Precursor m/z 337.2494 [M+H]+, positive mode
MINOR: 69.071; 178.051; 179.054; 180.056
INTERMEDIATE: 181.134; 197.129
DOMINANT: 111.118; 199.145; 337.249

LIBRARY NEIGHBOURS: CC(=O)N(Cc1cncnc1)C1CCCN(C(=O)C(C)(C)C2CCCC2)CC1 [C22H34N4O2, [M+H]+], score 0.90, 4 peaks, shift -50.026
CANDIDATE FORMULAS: C19H32N2O3 (+2.5 ppm), C13H33N6O2P (+5.5 ppm), C16H36N2O3S (-7.6 ppm); 16 CHNOPSFCl formulas within 10 ppm
FORMULA: C19H32N2O3
FRAGMENTS: 199.145 C10H19N2O2+, 197.129 C10H17N2O2+, 181.134 C10H17N2O+, 111.118 C8H15+
SMILES: CC1(C(=O)N2CCC(C3OCCC3C(N)=O)CC2)CCCCCC1
INSTRUMENT: Bruker timsTOF Pro 2
COLLISION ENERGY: 20 eV
CCS: 183.5
